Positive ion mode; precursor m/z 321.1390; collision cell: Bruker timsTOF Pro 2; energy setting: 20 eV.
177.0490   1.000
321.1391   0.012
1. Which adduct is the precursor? [M+H]+
2. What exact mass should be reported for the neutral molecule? 320.1307
3. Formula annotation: C15H20N4O2S
4. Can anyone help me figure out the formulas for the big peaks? 177.0490 C9H9N2S+
5. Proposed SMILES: CN(CCN1CCOC1=O)Cc1cn(C)nc1-c1cccs1
6. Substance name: 3-{2-[methyl({[1-methyl-3-(thiophen-2-yl)-1H-pyrazol-4-yl]methyl})amino]ethyl}-1,3-oxazolidin-2-one
